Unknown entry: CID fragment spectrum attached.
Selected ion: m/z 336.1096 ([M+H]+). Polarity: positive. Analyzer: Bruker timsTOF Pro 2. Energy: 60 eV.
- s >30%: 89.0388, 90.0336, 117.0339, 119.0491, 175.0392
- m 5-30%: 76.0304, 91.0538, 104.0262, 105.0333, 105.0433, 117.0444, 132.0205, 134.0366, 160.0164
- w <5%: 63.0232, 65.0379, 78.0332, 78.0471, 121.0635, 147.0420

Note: [M+H]+ assumed; M = 336.1096 - 1.0073 = 335.1023 Da.
With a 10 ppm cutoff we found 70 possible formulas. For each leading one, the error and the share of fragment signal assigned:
C17H13N5O3 +1.4 ppm, 100%
C14H14FN5O4 -2.0 ppm, 100%
C15H18N3O4P -3.5 ppm, 100%
Tied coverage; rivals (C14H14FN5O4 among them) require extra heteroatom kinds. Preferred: C17H13N5O3, +1.4 ppm, RDBE 14.
Formulas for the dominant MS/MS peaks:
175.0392 C10H7O3+, loss of C7H7N5
119.0491 C8H7O+, loss of C9H7N5O2
117.0339 C8H5O+, loss of C9H9N5O2
105.0333 C7H5O+, loss of C10H9N5O2
91.0538 C7H7+, loss of C10H7N5O3
90.0336 C6H4N+, loss of C11H10N4O3
89.0388 C7H5+, loss of C10H9N5O3
Pretty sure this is 7-methoxy-N-[3-(1H-1,2,3,4-tetrazol-5-yl)phenyl]-1-benzofuran-2-carboxamide, C17H13N5O3, SMILES COc1cccc2cc(C(=O)Nc3cccc(-c4nnn[nH]4)c3)oc12.
